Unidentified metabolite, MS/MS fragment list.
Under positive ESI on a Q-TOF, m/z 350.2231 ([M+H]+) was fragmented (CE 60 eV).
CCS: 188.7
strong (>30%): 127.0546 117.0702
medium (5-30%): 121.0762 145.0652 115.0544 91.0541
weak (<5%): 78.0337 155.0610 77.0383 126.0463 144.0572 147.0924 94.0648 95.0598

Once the [M+H]+ adduct is accounted for, M = 350.2231 - 1.0073 = 349.2158 Da.
Candidates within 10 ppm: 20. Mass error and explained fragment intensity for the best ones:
C22H27N3O +1.2 ppm, 98%
C19H28FN3O2 -2.1 ppm, 98%
C15H24FN9 +5.6 ppm, 89%
C19H31N3OS -8.5 ppm, 97%
Fragment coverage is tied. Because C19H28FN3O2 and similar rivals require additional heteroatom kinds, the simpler C22H27N3O is chosen (+1.2 ppm; RDBE 11).
Fragment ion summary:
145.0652 C10H9O+, loss of C12H19N3
127.0546 C10H7+, loss of C12H21N3O
121.0762 C7H9N2+, loss of C15H19NO
117.0702 C9H9+, loss of C13H19N3O
115.0544 C9H7+, loss of C13H21N3O
91.0541 C7H7+, loss of C15H21N3O; benzyl/tropylium
78.0337 C5H4N+, loss of C17H24N2O
Parts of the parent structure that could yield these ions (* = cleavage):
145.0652 *C(=O)C1CC1c1ccc(*)cc1
117.0702 *c1ccc(C(C)C)cc1
115.0544 *c1ccc(C2CC2*)cc1
78.0337 *c1ccccn1
The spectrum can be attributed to 1-{2-[4-(propan-2-yl)phenyl]cyclopropanecarbonyl}-4-(pyridin-2-yl)piperazine, C22H27N3O, CC(C)c1ccc(C2CC2C(=O)N2CCN(c3ccccn3)CC2)cc1.
